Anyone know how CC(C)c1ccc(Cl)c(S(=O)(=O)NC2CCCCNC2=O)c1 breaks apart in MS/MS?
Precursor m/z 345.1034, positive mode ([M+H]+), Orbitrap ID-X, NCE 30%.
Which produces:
- S [above 30% of base peak]: 84.080 [C5H10N+]
- M [5-30%]: 111.091 [C6H11N2+], 191.048 [C6H11N2O3S+], 201.013 [C9H10ClOS+], 300.082 [C14H19ClNO2S+]
- W [below 5%]: 181.053, 217.008 [C9H10ClO2S+]
